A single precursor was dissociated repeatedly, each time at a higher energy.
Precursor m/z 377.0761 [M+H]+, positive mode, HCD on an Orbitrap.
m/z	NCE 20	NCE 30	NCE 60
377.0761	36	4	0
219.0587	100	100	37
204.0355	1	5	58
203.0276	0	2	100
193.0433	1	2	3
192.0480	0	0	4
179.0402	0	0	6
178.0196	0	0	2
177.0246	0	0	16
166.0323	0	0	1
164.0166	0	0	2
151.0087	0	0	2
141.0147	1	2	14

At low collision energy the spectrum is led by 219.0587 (C11H11N2OS+); at high energy, 203.0276 (C10H7N2OS+) takes over.
Formula	C18H14F2N2O3S
Smiles	COc1cccc2sc(N3CC(OC(=O)c4c(F)cccc4F)C3)nc12
